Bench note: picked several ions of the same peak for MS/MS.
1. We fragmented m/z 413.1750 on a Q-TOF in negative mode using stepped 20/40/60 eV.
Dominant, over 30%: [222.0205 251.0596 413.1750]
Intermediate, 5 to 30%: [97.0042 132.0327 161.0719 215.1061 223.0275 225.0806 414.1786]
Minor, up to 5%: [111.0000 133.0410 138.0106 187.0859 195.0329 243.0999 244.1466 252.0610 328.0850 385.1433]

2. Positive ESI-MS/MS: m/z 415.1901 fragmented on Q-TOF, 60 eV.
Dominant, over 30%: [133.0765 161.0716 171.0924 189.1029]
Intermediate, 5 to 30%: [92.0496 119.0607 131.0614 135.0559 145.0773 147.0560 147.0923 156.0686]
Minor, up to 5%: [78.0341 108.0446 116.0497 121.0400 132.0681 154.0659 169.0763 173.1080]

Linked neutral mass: 414.1823 from 413.1750 as [M-H]-; 414.1828 from 415.1901 as [M+H]+
Determine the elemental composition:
C22H27ClN4O2
Fragment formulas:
from the [M-H]- precursor, 251.0596 C12H12ClN2O2-, 225.0806 C11H14ClN2O-, 222.0205 C10H7ClN2O2-, 161.0719 C9H9N2O-, 111.0000 C6H4Cl-
What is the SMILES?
CCN(CC(=O)NCc1ccc(Cl)cc1)C(=O)c1cccnc1N1CCCCC1
